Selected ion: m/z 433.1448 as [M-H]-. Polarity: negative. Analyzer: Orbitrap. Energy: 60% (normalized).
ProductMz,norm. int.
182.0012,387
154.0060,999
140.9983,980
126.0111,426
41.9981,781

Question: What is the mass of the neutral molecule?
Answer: 434.1521
Question: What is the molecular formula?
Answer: C21H24ClFN4O3
Question: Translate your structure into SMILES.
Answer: CC1CN(Cc2ccc(F)cc2)CCN1C(=O)COc1ccc(Cl)cc1NC(N)=O
